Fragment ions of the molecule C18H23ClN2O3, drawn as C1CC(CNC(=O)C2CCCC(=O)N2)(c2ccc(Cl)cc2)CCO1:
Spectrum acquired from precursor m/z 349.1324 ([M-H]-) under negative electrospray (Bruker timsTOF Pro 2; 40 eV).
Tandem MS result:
mz: 96.0455; 129.0713; 159.0816; 165.0466; 165.0506; 195.0581; 313.1555; 349.1320
Abundance: 3; 15; 72; 4; 3; 100; 4; 11
label: C5H6NO-; C10H9-; C11H11O-; -; -; C11H12ClO-; C18H21N2O3-; C18H22ClN2O3-
CCS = 185.6
